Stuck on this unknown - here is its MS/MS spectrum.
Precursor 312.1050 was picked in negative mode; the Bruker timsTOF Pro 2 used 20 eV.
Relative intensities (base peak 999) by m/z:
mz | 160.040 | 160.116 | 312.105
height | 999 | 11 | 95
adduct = [M-H]-
formula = C18H16FNO3
smiles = O=C(NCC(CO)c1ccc(F)cc1)c1coc2ccccc12
